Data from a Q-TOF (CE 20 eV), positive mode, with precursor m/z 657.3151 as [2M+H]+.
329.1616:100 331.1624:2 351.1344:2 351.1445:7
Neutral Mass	328.1535
Formula	C17H20N4O3
